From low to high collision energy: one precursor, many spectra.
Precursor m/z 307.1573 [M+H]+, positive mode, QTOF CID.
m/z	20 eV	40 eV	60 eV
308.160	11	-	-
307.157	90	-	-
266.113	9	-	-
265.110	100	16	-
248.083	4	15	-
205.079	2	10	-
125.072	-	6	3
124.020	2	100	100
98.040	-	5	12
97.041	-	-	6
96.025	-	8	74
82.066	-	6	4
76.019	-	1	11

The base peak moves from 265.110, C12H14FN4O2+, at the lowest energy to 124.020, C6H3FNO+, at the highest.
fragments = 265.110 C12H14FN4O2+, 248.083 C12H11FN3O2+, 124.020 C6H3FNO+, 98.040 C5H5FN+, 96.025 C5H3FN+
formula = C15H19FN4O2
name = (3aR,7aS)-5-(3-fluoropyridine-4-carbonyl)-1-(propan-2-yl)-octahydro-1H-imidazo[4,5-c]pyridin-2-one
smiles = CC(C)N1C(=O)NC2CN(C(=O)c3ccncc3F)CCC21
